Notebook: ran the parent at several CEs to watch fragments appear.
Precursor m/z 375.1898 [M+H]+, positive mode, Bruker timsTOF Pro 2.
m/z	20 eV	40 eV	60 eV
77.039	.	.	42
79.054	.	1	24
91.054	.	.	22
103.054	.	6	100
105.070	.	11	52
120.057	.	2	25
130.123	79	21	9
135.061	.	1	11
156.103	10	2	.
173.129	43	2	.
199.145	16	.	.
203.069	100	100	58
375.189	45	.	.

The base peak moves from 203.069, C10H10F3O+, at the lowest energy to 103.054, C8H7+, at the highest.
1. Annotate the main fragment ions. 203.069 C10H10F3O+, 199.145 C10H19N2O2+, 173.129 C8H17N2O2+, 156.103 C8H14NO2+, 130.123 C7H16NO+, 120.057 C8H8O+, 105.070 C8H9+, 103.054 C8H7+
2. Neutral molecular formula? C18H25F3N2O3
3. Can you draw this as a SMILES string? C(C)(NC(=O)N1CCOC(C)(CC)C1)c1ccc(OCC(F)(F)F)cc1
